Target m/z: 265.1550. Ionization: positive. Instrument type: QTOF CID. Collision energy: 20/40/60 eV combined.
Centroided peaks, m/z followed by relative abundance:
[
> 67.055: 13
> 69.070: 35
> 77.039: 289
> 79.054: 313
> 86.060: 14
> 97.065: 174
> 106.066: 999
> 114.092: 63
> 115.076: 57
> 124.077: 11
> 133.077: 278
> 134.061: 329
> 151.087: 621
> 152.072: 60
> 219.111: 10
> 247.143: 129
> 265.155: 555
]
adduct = [M+H]+
formula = C14H20N2O3
smiles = C1OCCC1(CCO)NC(=O)c1ccc(C)c(C)n1
